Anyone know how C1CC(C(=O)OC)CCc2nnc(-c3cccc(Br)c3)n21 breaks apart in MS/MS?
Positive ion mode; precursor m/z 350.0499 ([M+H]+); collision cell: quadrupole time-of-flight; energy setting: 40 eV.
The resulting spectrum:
350.0499 27
318.0238 7
290.0289 100
288.0135 2
275.0041 4
273.9970 3
261.9982 4
249.9977 3
235.9828 10
223.9823 3
211.1105 5
196.0878 4
181.9607 7
